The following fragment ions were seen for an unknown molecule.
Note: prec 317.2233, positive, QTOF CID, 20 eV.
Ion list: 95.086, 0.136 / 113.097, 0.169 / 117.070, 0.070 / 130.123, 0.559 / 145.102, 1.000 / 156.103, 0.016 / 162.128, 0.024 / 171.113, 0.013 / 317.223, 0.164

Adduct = [M+H]+
Neutral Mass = 316.2151
Formula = C19H28N2O2
Groups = urea; benzene ring
Smiles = C1(c2ccc(CNC(=O)NCC3CCOC(C)C3)cc2)CCC1
